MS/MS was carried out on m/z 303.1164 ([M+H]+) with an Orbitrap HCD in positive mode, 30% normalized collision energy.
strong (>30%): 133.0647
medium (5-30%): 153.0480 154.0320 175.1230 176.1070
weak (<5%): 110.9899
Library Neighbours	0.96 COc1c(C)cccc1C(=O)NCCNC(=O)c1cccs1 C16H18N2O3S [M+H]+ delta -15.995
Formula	C16H18N2O2S
Precursor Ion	C16H19N2O2S+
Smiles	CCc1ccc(C(=O)NCCNC(=O)c2cccs2)cc1
Name	N-(2-{[(4-ethylphenyl)carbonyl]amino}ethyl)thiophene-2-carboxamide
